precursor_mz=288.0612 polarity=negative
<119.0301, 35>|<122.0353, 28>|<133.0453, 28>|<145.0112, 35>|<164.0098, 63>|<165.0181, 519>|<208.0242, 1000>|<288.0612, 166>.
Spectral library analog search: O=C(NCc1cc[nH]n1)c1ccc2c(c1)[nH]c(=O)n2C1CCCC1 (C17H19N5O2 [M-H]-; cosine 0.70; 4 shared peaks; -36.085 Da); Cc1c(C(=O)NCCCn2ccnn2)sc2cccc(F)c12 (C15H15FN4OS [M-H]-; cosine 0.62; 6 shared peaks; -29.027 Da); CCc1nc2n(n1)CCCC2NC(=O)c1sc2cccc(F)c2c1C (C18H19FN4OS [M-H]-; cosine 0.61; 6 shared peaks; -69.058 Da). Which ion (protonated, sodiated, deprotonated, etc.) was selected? [M-H]-. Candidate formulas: C14H12FN3OS (-0.1 ppm), C16H16ClNS (-2.5 ppm), C10H21Cl2NO2S (+5.1 ppm), C12H17FNO2PS (-5.8 ppm); 41 CHNOPSFCl formulas within 10 ppm. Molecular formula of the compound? C14H12FN3OS. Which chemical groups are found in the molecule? amide, benzene ring, thiophene, imidazole, aryl fluoride. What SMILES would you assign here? c1c[nH]c(CNC(=O)c2sc3cccc(F)c3c2C)n1. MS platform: Bruker timsTOF Pro 2. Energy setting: stepped 20/40/60 eV. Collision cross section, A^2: 164.0.
